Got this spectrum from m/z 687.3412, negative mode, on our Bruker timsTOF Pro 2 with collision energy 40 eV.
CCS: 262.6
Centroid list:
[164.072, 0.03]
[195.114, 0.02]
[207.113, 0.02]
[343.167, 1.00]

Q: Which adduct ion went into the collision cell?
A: [2M-H]-
Q: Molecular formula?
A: C19H24N2O4
Q: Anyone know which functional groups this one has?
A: carboxylic acid, amide, benzene ring, piperidine
Q: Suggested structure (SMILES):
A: O=C(NC(Cc1ccccc1)C(=O)O)C1CCN(C(=O)C2CC2)CC1
Q: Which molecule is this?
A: 2-[(1-cyclopropanecarbonylpiperidin-4-yl)formamido]-3-phenylpropanoic acid
